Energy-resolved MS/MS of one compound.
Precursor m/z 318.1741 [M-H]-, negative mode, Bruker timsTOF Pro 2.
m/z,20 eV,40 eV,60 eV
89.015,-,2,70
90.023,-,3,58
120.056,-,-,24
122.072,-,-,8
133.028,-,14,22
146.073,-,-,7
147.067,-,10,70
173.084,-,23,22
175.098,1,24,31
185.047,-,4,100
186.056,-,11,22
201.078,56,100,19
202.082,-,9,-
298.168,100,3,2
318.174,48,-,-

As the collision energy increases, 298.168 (C16H20N5O-) gives way to 185.047 (C9H5N4O-) as the dominant ion.
Q: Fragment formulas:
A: 298.168 C16H20N5O-, 201.078 C10H9N4O-, 186.056 C9H6N4O-, 185.047 C9H5N4O-, 175.098 C9H11N4-, 173.084 C9H9N4-, 120.056 C6H6N3-
Q: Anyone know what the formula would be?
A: C16H22FN5O
Q: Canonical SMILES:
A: CC(C)c1nnc2ccc(NC(=O)N3CCCC(C)(F)C3)cn12
Q: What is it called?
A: 3-fluoro-3-methyl-N-[3-(propan-2-yl)-[1,2,4]triazolo[4,3-a]pyridin-6-yl]piperidine-1-carboxamide
